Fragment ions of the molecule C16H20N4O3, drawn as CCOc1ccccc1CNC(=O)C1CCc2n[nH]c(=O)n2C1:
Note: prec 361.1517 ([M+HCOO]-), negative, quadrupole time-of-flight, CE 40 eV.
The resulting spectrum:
110.034 , 10; 110.040 , 7; 138.067 , 39 C6H8N3O-; 164.048 , 5 C7H6N3O2-
181.040 , 2; 181.073 , 100 C7H9N4O2-; 181.131 , 8; 209.107 , 11
